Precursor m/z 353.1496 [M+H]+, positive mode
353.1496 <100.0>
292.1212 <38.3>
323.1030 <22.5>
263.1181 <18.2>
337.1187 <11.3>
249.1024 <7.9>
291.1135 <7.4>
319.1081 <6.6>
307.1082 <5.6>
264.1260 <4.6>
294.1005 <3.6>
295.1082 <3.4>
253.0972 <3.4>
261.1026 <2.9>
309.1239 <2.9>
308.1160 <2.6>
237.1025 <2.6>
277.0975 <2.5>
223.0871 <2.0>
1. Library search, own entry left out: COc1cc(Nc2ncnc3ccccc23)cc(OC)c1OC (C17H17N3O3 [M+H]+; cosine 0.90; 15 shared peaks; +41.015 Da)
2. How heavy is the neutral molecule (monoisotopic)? 352.1423
3. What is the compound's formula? C20H20N2O4
4. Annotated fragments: 337.1187 C19H17N2O4+; 323.1030 C18H15N2O4+; 319.1081 C19H15N2O3+; 307.1082 C18H15N2O3+; 292.1212 C18H16N2O2+; 291.1135 C18H15N2O2+; 264.1260 C17H16N2O+; 263.1181 C17H15N2O+
5. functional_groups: phenol; methoxy; benzene ring; pyridine
6. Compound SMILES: COc1cc(-c2cc(-c3cccc(O)c3)cnc2N)cc(OC)c1OC
7. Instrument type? Orbitrap ID-X
8. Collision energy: merged NCE 20/45/60
